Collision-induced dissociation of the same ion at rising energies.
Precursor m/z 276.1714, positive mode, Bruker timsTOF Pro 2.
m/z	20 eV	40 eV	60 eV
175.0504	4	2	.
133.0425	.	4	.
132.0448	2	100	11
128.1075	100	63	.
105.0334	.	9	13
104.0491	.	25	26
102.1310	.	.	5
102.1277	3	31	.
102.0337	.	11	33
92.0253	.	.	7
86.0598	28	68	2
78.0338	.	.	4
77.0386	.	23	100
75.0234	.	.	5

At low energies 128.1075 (C7H14NO+) dominates the spectrum; 77.0386 (C6H5+) does so at high energies.
- Ion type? [M+H]+
- Fragment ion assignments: 132.0448 C8H6NO+, 128.1075 C7H14NO+, 104.0491 C7H6N+, 102.1277 C6H16N+, 102.0337 C7H4N+, 86.0598 C4H8NO+, 77.0386 C6H5+
- What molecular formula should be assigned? C15H21N3O2
- Structure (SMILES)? c1ccc2onc(CNC(=O)N(CCC)CCC)c2c1
